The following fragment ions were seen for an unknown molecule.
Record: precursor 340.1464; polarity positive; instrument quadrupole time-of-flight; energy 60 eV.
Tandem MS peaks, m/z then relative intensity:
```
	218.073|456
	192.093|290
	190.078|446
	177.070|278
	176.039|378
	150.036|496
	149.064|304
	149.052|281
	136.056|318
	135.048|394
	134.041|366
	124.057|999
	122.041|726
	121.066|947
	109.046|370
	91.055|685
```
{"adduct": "[M+H]+", "formula": "C19H18FN3O2", "groups": "amide; methoxy; benzene ring; imidazole; aryl fluoride", "smiles": "COc1cccc(CC(=O)Nc2c(-c3ccc(F)cc3)ncn2C)c1", "name": "N-[4-(4-fluorophenyl)-1-methyl-1H-imidazol-5-yl]-2-(3-methoxyphenyl)acetamide"}
